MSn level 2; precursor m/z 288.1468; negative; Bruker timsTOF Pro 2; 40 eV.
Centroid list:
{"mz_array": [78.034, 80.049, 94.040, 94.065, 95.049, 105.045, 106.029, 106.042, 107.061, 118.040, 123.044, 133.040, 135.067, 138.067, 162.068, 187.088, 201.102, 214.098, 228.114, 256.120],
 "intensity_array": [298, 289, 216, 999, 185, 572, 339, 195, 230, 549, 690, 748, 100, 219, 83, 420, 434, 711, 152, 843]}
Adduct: [M-H]-
Neutral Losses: CH4O (methanol) to 256.120
Formula: C14H19N5O2
Smiles: COC1CN(C(=O)c2c(C)ccn2C)CC1c1c[nH]nn1
Name: 4-[(3S,4S)-1-(1,3-dimethyl-1H-pyrrole-2-carbonyl)-4-methoxypyrrolidin-3-yl]-1H-1,2,3-triazole
